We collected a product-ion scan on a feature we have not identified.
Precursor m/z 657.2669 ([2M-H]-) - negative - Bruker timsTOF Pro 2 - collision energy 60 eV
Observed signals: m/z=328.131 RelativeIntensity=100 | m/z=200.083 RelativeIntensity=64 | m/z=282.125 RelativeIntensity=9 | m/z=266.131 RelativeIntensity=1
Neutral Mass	329.1376
Precursor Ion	C34H37N6O8-
Fragments	328.131 C17H18N3O4-; 282.125 C16H16N3O2-; 200.083 C11H10N3O-
Formula	C17H19N3O4
Rdbe	10
Groups	carboxylic acid; amide; alcohol; benzene ring; piperidine; pyrazole
Smiles	O=C(c1ccc(Cn2cccn2)cc1)N1CCC(O)(C(=O)O)CC1
